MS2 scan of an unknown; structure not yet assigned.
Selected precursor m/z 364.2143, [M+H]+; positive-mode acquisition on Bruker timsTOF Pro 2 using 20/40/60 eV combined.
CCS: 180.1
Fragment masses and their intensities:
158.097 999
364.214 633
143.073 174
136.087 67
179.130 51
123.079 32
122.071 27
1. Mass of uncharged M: 363.2059
2. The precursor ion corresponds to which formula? C21H26N5O+
3. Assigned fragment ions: 158.097 C11H12N+; 143.073 C10H9N+; 136.087 C7H10N3+
4. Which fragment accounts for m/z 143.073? C10H9N+
5. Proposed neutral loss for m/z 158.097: C10H14N4O
6. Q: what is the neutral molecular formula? C21H25N5O
7. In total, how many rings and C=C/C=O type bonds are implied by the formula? 12
8. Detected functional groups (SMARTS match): amide, aniline nitrogen, benzene ring, indole, piperazine, pyrimidine
9. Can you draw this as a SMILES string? Cc1nccc(N2CCN(C(=O)C(C)c3cn(C)c4ccccc34)CC2)n1
